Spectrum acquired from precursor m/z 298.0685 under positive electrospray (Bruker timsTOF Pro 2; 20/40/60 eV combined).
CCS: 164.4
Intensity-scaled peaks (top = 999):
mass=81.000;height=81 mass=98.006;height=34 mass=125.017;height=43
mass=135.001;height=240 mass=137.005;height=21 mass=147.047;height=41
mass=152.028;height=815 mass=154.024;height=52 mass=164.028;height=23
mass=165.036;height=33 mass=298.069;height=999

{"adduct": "[M+H]+", "formula": "C12H15N3O2S2", "name": "N-[1-(1-methanesulfonylcyclopropyl)ethyl]thieno[3,2-d]pyrimidin-4-amine", "smiles": "CC(Nc1ncnc2ccsc12)C1(S(C)(=O)=O)CC1"}
